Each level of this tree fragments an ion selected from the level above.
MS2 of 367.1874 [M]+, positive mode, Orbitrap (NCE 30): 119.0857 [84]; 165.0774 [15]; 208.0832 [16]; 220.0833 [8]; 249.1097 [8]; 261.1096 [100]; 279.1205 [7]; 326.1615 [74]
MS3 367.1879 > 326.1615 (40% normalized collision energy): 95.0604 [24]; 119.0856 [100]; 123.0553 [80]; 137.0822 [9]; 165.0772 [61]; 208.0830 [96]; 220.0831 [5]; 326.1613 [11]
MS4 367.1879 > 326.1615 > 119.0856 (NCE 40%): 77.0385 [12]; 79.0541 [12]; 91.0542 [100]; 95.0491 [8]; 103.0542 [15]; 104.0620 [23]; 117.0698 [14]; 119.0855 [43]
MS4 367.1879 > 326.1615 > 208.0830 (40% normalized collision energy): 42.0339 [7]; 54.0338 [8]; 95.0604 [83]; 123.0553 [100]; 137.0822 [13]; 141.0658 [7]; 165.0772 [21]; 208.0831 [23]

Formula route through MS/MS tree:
C19H23N6O2+ -(C2H3N)-> C17H20N5O2+ -(C8H9N5O2)-> C9H11+
C19H23N6O2+ -(C2H3N)-> C17H20N5O2+ -(C9H10)-> C8H10N5O2+
- Chemical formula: C19H23N6O2+
- Elucidated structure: CC1=NNC2=[N+](C1C)C1C(=O)N(Cc3cc(C)ccc3C)C(=O)N(C)C1=N2
